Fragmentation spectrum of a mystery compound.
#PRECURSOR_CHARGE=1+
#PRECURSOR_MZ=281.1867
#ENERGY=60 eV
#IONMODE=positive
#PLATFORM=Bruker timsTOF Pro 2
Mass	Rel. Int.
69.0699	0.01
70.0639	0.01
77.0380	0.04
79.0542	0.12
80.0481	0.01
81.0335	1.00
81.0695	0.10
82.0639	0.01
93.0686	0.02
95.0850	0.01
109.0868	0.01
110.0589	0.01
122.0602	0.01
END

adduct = [M+H]+
neutral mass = 280.1787
precursor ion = C15H25N2O3+
fragments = 81.0695 C6H9+, 81.0335 C5H5O+, 79.0542 C6H7+
formula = C15H24N2O3
rdbe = 5
groups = urea; furan
smiles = O1CCC(CNC(=O)NCc2ccco2)C1C(C)(C)C
